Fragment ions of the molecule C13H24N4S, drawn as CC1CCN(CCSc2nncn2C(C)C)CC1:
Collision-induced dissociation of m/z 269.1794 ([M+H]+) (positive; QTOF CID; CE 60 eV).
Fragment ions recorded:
Dominant (over 30%): m/z 84.0811 [C5H10N+],126.1281 [C8H16N+]
Intermediate (5 to 30%): m/z 69.0700 [C5H9+],96.0815 [C6H10N+],128.0284 [C4H6N3S+]
Minor (up to 5%): m/z 70.0652 [C4H8N+],82.0651 [C5H8N+],83.0857 [C6H11+],98.0957 [C6H12N+],102.0118 [C2H4N3S+],111.1048 [C7H13N+],124.1129 [C8H14N+]
